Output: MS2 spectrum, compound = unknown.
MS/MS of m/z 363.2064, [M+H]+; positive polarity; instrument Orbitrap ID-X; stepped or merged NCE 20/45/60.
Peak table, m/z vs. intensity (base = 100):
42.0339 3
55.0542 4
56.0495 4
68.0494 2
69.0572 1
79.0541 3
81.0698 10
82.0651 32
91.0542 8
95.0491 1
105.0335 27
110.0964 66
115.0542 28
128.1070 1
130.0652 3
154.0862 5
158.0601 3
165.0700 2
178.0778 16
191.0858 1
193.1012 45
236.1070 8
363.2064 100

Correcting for [M+H]+, the parent compound comes out at 363.2064 - 1.0073 = 362.1991 Da.
Candidate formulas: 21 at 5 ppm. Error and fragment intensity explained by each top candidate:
C23H26N2O2 -0.8 ppm, 100%
C14H28FN6O2P -1.1 ppm, 89%
C16H26N8S -2.7 ppm, 83%
C16H23FN8O +3.4 ppm, 95%
m/z 154.0862 fits C8H12NO2+ from C23H26N2O2 but has no sub-formula in C16H23FN8O.
C23H26N2O2 is favoured by the fragmentation data (-0.8 ppm; RDBE 12).
Fragments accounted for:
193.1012 C15H13+, loss of C8H14N2O2
178.0778 C14H10+, loss of C9H17N2O2
115.0542 C9H7+, loss of C14H20N2O2
110.0964 C7H12N+, loss of C16H15NO2
82.0651 C5H8N+, loss of C18H19NO2
Cleaved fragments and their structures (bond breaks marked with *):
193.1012 *CCc1ccccc1C(*)c1ccccc1
178.0778 *Cc1ccccc1C(*)c1ccccc1
110.0964 *C1CN2CCC1CC2
82.0651 *C1CCN(*)CC1
What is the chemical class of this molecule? 1-phenyltetrahydroisoquinolines
This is Solifenacin (C23H26N2O2): O=C(OC1CN2CCC1CC2)N1CCc2ccccc2C1c1ccccc1
